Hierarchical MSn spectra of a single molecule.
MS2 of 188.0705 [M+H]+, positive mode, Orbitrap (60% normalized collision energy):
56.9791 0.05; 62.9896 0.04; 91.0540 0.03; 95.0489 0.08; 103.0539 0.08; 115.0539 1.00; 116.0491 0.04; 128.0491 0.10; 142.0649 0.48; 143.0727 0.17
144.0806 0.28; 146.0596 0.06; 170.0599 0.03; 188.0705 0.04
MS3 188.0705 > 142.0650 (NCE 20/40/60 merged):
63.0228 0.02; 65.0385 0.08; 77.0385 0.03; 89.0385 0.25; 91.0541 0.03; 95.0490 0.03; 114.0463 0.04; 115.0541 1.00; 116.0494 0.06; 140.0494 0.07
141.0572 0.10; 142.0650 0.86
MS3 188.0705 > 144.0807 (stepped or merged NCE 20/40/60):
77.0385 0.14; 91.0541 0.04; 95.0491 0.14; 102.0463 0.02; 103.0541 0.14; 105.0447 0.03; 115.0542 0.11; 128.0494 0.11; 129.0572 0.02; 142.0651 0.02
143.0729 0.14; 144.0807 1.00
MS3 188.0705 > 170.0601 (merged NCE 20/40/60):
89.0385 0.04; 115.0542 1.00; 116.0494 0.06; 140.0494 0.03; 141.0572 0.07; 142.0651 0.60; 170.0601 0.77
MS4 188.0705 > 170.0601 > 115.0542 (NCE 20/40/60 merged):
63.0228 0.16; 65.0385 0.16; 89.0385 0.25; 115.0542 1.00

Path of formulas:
C11H10NO2+ -(CH2O2)-> C10H8N+
C11H10NO2+ -(CO2)-> C10H10N+
C11H10NO2+ -(H2O)-> C11H8NO+ -(C2HNO)-> C9H7+
Formula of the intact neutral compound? C11H9NO2. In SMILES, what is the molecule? Cc1nc2ccccc2cc1C(=O)O.
